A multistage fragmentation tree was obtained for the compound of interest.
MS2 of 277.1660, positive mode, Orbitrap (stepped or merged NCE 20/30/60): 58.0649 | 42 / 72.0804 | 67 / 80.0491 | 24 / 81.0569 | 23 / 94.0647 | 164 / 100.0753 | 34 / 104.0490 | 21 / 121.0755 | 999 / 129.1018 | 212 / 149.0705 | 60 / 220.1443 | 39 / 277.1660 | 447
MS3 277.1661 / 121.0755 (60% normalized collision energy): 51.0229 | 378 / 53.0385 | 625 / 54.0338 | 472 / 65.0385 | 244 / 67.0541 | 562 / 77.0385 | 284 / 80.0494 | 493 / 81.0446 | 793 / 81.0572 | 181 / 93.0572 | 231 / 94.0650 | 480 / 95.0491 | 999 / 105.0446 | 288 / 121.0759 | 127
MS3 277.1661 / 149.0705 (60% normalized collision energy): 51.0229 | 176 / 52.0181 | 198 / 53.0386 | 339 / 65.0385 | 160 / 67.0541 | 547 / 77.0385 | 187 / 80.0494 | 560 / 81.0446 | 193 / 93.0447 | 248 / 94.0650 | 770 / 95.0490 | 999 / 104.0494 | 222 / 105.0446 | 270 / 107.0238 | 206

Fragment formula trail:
C14H21N4O2+, minus C7H12N2O2 gives C7H9N2+
C14H21N4O2+, minus C6H12N2O gives C8H9N2O+
{"adduct": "[M+H]+", "formula": "C14H20N4O2", "smiles": "CC1CN(C(=O)C2CCCc3[nH]ncc32)CC(=O)N1C"}
